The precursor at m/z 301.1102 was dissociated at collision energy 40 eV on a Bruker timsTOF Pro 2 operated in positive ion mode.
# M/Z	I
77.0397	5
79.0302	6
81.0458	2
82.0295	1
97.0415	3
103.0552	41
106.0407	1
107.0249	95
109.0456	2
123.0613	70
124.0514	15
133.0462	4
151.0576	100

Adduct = [M+H]+
Neutral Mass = 300.1023
Formula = C15H13FN4O2
Precursor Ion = C15H14FN4O2+
Diagnostic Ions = 109.0456 = fluorobenzyl
Smiles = Cc1noc2ncnc(NC3CCOc4ccc(F)cc43)c12
Name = N-(6-fluoro-3,4-dihydro-2H-1-benzopyran-4-yl)-3-methyl-[1,2]oxazolo[5,4-d]pyrimidin-4-amine
